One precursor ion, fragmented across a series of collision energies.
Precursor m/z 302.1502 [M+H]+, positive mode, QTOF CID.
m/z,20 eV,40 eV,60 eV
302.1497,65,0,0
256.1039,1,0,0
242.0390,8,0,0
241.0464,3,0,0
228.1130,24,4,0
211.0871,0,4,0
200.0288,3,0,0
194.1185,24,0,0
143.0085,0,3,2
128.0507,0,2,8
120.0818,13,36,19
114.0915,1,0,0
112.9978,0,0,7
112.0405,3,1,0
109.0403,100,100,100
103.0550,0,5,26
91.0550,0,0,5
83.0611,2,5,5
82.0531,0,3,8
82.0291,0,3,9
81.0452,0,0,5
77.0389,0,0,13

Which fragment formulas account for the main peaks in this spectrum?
228.1130 C13H14N3O+, 194.1185 C11H16NO2+, 120.0818 C8H10N+, 109.0403 C5H5N2O+, 103.0550 C8H7+, 77.0389 C6H5+
Composition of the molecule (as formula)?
C16H19N3O3
Identity:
ethyl 2-[(5-methyl-1H-pyrazol-4-yl)formamido]-3-phenylpropanoate
Translate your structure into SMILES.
CCOC(=O)C(Cc1ccccc1)NC(=O)c1cn[nH]c1C
